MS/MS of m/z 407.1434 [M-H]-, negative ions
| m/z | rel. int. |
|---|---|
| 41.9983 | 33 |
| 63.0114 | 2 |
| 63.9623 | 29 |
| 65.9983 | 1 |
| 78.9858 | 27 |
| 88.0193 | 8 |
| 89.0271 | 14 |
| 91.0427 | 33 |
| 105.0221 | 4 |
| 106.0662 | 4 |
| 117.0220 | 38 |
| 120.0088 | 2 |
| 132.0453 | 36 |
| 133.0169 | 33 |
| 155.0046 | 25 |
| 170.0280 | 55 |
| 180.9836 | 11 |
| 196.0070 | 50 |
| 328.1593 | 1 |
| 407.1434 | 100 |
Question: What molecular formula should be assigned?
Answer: C23H24N2O3S
Question: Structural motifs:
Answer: sulfone; urea; benzene ring; piperidine
Question: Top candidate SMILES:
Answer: c1(NC(=O)N2CCC(c3cccc4ccccc34)CC2)cccc(S(C)(=O)=O)c1
Question: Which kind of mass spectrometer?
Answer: Orbitrap ID-X, MSn scans merged into one pseudo-MS2
Question: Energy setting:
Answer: merged NCE 20/40/45/60
